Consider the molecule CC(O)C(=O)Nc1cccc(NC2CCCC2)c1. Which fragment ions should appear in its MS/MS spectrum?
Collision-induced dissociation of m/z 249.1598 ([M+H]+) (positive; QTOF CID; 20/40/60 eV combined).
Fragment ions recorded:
MZ = 91.0549 abundance = 96
MZ = 92.0506 abundance = 118 assignment = C6H6N+
MZ = 93.0577 abundance = 77 assignment = C6H7N+
MZ = 108.0689 abundance = 36 assignment = C6H8N2+
MZ = 109.0767 abundance = 325 assignment = C6H9N2+
MZ = 117.0581 abundance = 64 assignment = C8H7N+
MZ = 118.0658 abundance = 149 assignment = C8H8N+
MZ = 135.0923 abundance = 460 assignment = C8H11N2+
MZ = 163.0874 abundance = 263 assignment = C9H11N2O+
MZ = 177.1392 abundance = 20 assignment = C11H17N2+
MZ = 181.0979 abundance = 999 assignment = C9H13N2O2+
MZ = 249.1610 abundance = 95 assignment = C14H21N2O2+
